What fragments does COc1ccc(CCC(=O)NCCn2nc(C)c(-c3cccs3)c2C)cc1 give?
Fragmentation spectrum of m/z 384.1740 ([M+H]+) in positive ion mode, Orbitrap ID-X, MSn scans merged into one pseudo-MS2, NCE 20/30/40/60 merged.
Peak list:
121.0646 999 C8H9O+
78.0463 571 C6H6+
206.1175 339 C12H16NO2+
91.0541 169 C7H7+
77.0385 156 C6H5+
179.0637 110 C9H11N2S+
95.0490 89 C6H7O+
51.0229 84
205.0794 65 C11H13N2S+
65.0385 61 C5H5+
52.0307 57
222.1060 54 C11H16N3S+
106.0412 46 C7H6O+
384.1744 34 C21H26N3O2S+
105.0446 30 C6H5N2+
44.0494 29 C2H6N+
